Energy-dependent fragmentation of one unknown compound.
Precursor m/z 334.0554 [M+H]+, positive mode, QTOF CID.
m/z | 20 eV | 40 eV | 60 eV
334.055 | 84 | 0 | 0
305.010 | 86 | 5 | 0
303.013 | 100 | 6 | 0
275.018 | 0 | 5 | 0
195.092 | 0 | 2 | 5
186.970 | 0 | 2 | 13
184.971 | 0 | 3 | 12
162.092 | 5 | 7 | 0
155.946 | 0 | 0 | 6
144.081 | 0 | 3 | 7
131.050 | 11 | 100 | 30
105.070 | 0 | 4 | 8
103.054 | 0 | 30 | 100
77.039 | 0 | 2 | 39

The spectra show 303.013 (C14H12BrN2O+) as the strongest signal at low energy, with 103.054 (C8H7+) taking its place at high energy.
Formula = C15H16BrN3O
Smiles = C(=O)(NC)c1cccc(CCNc2ccc(Br)cn2)c1
Name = 3-{2-[(5-bromopyridin-2-yl)amino]ethyl}-N-methylbenzamide
